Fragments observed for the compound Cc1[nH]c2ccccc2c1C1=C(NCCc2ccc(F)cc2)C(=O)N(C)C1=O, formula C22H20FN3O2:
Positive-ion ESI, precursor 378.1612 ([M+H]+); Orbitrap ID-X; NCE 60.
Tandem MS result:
#Mass | height
77.0383 | 3
95.0488 | 8
103.0539 | 100
123.0601 | 70
130.0649 | 12
155.0853 | 3
156.0886 | 3
169.0759 | 2
183.0917 | 3
254.0921 | 7
255.1005 | 3
